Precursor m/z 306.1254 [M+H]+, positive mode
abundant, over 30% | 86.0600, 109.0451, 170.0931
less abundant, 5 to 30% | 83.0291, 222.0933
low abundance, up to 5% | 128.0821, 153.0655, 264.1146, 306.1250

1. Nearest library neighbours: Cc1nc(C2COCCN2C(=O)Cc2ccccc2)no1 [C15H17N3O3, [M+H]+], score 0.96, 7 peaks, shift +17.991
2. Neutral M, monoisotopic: 305.1176
3. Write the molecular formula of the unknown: C15H16FN3O3
4. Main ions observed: 222.0933 C12H13FNO2+, 128.0821 C5H10N3O+, 109.0451 C7H6F+, 86.0600 C4H8NO+
5. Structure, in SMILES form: Cc1nc(C2COCCN2C(=O)Cc2ccccc2F)no1
6. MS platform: Bruker timsTOF Pro 2
7. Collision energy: stepped 20/40/60 eV
8. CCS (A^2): 165.8
